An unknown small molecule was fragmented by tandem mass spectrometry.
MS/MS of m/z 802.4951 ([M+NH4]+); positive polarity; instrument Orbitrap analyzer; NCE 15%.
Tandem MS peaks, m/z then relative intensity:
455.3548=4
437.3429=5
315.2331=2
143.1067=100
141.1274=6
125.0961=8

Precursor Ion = C41H72NO14+
Formula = C41H68O14
Rdbe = 8
Class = Lipids and lipid-like molecules > Steroids and steroid derivatives > Steroidal glycosides
Groups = alcohol, glycoside, steroid-type tetracycle
Smiles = CC(C)(O)C1CCC(C)(C2C(O)CC3(C)C4CC(O)C5C(C)(C)C(OC6OCC(O)C(O)C6OC6OC(CO)C(O)C(O)C6O)CCC56CC46CCC23C)O1
Name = Astragaloside III
